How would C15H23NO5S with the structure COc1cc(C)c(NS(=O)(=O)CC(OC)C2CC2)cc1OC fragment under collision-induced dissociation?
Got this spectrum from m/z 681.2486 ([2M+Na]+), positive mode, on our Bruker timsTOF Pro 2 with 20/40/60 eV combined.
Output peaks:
peakList = [(166.0867,0.10,"C9H12NO2+"),(189.0757,0.03),(352.1193,1.00,"C15H23NNaO5S+")]
